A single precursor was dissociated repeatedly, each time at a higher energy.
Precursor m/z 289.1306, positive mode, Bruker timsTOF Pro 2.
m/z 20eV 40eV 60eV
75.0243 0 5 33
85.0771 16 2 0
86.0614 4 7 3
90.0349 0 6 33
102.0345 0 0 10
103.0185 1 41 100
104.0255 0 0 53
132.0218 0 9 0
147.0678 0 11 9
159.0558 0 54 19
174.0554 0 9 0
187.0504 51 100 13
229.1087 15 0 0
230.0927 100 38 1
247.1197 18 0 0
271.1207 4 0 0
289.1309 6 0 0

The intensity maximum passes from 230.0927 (C12H12N3O2+) at low energy to 103.0185 (C7H3O+) at high energy.
1. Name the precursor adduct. [M+H]+
2. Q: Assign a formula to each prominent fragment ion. 247.1197 C12H15N4O2+, 230.0927 C12H12N3O2+, 229.1087 C12H13N4O+, 187.0504 C10H7N2O2+, 159.0558 C9H7N2O+, 103.0185 C7H3O+, 102.0345 C7H4N+, 90.0349 C6H4N+
3. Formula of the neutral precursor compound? C14H16N4O3
4. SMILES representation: CC(=O)NCCNC(=O)c1ccc(-c2nc(C)no2)cc1
